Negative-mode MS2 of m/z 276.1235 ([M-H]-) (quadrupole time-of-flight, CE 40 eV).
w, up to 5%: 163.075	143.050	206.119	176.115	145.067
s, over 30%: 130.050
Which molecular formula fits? C15H19NO4. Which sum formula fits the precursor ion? C15H18NO4-. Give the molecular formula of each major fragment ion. 130.050 C5H8NO3-. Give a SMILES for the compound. C1C(C(=O)O)OCCN1C(=O)CCc1ccccc1C.
